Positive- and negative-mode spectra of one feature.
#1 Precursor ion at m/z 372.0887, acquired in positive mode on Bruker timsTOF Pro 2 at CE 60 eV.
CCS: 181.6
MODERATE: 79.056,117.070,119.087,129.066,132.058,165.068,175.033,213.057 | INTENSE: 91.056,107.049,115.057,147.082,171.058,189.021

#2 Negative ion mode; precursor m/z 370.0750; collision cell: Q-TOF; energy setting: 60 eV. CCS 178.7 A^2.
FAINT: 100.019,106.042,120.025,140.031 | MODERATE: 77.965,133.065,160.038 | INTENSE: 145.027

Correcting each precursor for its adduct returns 371.0814 from 372.0887 as [M+H]+; 371.0823 from 370.0750 as [M-H]-.
formula: C17H16F3NO3S
fragments: from the [M+H]+ precursor, 117.070 C9H9+, 107.049 C7H7O+
smiles: S(=O)(=O)(NCC1CCOc2ccccc21)c1ccccc1C(F)(F)F
